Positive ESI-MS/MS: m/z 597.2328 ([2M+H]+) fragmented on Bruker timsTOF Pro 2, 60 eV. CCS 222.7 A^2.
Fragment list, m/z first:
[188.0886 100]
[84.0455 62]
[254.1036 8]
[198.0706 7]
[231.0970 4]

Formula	C14H16F2N2O3
Fragments	188.0886 C9H12F2NO+, 84.0455 C4H6NO+
Smiles	Cc1ccc(NC(=O)C2CCC(=O)N2)cc1OCC(F)F
Name	N-[3-(2,2-difluoroethoxy)-4-methylphenyl]-5-oxopyrrolidine-2-carboxamide
